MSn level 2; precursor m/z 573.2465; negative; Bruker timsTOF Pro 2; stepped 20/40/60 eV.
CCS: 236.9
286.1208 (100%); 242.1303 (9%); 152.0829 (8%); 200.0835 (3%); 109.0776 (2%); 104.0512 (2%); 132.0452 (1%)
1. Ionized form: [2M-H]-
2. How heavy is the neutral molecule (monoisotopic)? 287.1270
3. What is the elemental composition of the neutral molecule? C15H17N3O3
4. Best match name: 3-{[(1-propyl-1H-pyrazol-5-yl)formamido]methyl}benzoic acid
5. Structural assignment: CCCn1nccc1C(=O)NCc1cccc(C(=O)O)c1
